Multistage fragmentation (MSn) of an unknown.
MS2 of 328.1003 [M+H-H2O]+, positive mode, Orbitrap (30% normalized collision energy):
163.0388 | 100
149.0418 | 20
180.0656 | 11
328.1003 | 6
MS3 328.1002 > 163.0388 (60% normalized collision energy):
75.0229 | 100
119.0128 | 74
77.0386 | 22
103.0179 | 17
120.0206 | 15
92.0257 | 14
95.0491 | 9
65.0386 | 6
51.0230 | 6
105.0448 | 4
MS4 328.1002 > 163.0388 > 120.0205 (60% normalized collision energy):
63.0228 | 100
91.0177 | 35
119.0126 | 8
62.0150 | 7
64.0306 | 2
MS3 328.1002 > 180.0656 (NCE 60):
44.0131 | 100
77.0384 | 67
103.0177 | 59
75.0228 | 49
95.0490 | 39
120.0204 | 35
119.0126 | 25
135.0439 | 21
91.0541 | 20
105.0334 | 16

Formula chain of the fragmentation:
C18H18NO3S+ -(C9H11NS)-> C9H7O3+ -(C2H3O)-> C7H4O2+
C18H18NO3S+ -(C9H8S)-> C9H10NO3+
1. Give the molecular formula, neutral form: C18H19NO4S
2. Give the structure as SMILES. COC(=O)c1ccc(C(=O)NCC2(O)CCCc3sccc32)cc1
